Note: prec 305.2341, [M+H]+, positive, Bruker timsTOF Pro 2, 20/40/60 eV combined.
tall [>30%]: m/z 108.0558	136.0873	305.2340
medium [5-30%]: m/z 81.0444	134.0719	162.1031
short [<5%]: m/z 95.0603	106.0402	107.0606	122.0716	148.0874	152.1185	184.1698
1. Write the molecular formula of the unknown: C17H28N4O
2. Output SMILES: OC(CN1CCCN(c2cccnn2)CC1)C1CCCCC1
